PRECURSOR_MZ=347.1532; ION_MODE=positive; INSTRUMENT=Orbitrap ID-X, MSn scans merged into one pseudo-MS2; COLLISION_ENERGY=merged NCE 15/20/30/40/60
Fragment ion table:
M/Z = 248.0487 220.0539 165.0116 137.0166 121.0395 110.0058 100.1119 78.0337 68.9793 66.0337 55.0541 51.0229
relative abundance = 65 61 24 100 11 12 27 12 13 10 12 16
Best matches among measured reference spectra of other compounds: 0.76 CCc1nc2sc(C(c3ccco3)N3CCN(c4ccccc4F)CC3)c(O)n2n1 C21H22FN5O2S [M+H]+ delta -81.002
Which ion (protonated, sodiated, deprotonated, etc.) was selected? [M+H]+
Which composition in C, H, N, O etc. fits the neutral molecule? C17H22N4O2S
Annotated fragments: 248.0487 C11H10N3O2S+, 220.0539 C10H10N3OS+, 165.0116 C7H5N2OS+, 137.0166 C6H5N2S+, 100.1119 C6H14N+
Which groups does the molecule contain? tertiary amine, piperidine, furan, thiazole
Structure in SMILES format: CCc1nc2sc(C(c3ccco3)N3CCCC(C)C3)c(O)n2n1
